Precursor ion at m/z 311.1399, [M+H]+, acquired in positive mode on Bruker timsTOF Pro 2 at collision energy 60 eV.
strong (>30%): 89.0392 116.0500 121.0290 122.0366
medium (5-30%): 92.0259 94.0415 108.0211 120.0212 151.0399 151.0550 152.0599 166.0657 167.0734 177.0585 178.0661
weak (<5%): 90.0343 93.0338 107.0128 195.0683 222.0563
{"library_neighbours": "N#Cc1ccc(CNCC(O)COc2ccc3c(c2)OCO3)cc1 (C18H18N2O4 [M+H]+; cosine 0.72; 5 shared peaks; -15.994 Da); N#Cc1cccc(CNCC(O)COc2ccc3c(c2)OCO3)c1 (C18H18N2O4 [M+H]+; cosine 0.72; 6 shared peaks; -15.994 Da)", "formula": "C18H18N2O3", "precursor_ion": "C18H19N2O3+", "fragments": "177.0585 C13H7N+; 151.0399 C8H7O3+; 122.0366 C7H6O2+; 121.0290 C7H5O2+; 120.0212 C7H4O2+; 116.0500 C8H6N+; 92.0259 C6H4O+; 89.0392 C7H5+", "smiles": "c1ccc(OC)c(OCc2ccccc2C#N)c1C(=O)N(C)C", "name": "2-[(2-cyanophenyl)methoxy]-3-methoxy-N,N-dimethylbenzamide"}
